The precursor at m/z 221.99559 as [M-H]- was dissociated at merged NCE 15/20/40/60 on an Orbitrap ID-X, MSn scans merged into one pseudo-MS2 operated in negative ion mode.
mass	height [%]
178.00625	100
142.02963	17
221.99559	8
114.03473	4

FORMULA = C10H6ClNO3
SMILES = O=C(O)c1cc(=O)c2ccc(Cl)cc2[nH]1
NAME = 7-Chlorokynurenic acid
